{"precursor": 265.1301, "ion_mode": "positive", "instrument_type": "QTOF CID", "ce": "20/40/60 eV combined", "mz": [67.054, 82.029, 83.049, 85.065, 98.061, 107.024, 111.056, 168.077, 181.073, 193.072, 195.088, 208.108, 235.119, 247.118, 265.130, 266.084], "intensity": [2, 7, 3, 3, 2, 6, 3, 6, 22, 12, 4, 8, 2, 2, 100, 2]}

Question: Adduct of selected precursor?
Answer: [M+H]+
Question: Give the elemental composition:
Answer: C12H16N4O3
Question: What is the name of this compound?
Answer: 1,3-dimethyl-2,4-dioxo-6-{[(oxolan-3-yl)methyl]amino}-1,2,3,4-tetrahydropyrimidine-5-carbonitrile
Question: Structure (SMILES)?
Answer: Cn1c(NCC2CCOC2)c(C#N)c(=O)n(C)c1=O
